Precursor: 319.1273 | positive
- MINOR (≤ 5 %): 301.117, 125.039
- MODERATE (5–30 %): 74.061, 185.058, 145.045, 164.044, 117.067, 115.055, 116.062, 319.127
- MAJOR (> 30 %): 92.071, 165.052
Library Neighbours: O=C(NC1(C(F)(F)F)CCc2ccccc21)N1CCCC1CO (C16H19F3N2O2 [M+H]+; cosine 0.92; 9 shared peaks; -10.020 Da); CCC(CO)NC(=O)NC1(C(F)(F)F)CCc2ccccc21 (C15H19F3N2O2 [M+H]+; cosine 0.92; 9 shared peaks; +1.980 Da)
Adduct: [M+H]+
Neutral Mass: 318.1191
Formula: C14H17F3N2O3
Smiles: O=C(NC(CO)CO)NC1(C(F)(F)F)CCc2ccccc21
Instrument: Bruker timsTOF Pro 2
Collision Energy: stepped 20/40/60 eV
Ccs: 162.6
